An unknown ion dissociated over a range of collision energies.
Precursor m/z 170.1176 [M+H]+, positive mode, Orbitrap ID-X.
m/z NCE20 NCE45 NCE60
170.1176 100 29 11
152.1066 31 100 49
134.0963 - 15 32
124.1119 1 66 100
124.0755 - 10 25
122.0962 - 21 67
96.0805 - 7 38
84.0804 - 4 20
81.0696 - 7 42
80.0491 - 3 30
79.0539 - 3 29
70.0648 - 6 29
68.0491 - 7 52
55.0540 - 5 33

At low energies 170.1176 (C9H16NO2+) dominates the spectrum; 124.1119 (C8H14N+) does so at high energies.
{"fragments": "152.1066 C9H14NO+, 134.0963 C9H12N+, 124.1119 C8H14N+, 124.0755 C7H10NO+, 122.0962 C8H12N+, 96.0805 C6H10N+, 84.0804 C5H10N+, 81.0696 C6H9+", "formula": "C9H15NO2", "smiles": "O=C(O)C1CC2CCCCN2C1"}
